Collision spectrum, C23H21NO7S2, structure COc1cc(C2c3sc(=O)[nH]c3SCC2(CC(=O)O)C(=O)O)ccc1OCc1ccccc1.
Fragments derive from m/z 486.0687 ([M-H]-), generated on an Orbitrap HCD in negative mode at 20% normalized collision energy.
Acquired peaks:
130.9495 9 C3HNOS2-
213.0776 6
246.0581 12
247.0657 26
304.1330 9
307.0325 29
338.1204 100
348.1229 9
382.1105 25 C21H20NO4S-
398.0873 52 C21H20NO3S2-
442.0773 51 C22H20NO5S2-
